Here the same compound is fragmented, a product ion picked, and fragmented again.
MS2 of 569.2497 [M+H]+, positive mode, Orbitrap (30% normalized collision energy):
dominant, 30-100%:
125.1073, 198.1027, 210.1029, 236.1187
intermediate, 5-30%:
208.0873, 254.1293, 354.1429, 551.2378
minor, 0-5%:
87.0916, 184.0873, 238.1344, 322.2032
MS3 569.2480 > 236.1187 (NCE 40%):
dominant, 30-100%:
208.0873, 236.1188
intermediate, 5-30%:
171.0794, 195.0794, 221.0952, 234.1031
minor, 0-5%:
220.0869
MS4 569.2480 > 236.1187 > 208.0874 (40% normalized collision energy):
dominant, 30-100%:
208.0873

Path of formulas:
C29H32F3N6O3+ -(C14H18F3N3O3)-> C15H14N3+ -(C2H4)-> C13H10N3+
1. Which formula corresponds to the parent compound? C29H31F3N6O3
2. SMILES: O=C(NCC(=O)N1CCC(NC2CCC(O)(c3ccc(-c4ncccn4)cn3)CC2)C1)c1cccc(C(F)(F)F)c1
